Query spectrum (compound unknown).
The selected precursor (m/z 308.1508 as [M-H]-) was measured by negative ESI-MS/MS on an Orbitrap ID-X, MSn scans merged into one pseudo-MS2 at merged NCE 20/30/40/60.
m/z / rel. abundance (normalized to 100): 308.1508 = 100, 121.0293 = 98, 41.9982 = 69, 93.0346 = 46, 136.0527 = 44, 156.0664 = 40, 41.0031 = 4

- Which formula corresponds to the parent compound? C16H23NO5
- Please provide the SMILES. COc1ccc(CC(=O)NCC2(O)CCOCC2)cc1OC
